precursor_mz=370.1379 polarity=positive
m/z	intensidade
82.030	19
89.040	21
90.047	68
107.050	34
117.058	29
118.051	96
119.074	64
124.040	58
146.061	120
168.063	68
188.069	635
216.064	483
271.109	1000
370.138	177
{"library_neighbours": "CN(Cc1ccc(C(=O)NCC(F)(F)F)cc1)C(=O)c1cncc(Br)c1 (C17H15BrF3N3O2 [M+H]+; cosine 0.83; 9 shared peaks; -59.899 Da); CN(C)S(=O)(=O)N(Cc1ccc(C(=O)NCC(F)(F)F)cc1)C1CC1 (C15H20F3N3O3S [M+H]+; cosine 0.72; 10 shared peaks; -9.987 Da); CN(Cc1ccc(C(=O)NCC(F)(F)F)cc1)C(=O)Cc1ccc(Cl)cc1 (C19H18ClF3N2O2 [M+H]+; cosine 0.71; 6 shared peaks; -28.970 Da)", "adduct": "[M+H]+", "candidate_formulas": "C17H18F3N3O3 (+1.6 ppm), C17H21F2N3O2S (-4.4 ppm), C10H23F4N5OS2 (+7.1 ppm); 93 CHNOPSFCl formulas within 10 ppm", "formula": "C17H18F3N3O3", "smiles": "Cc1noc(C)c1C(=O)N(C)Cc1ccc(C(=O)NCC(F)(F)F)cc1", "name": "N,3,5-trimethyl-N-({4-[(2,2,2-trifluoroethyl)carbamoyl]phenyl}methyl)-1,2-oxazole-4-carboxamide", "instrument": "Bruker timsTOF Pro 2", "collision_energy": "stepped 20/40/60 eV", "ccs": "191.8"}
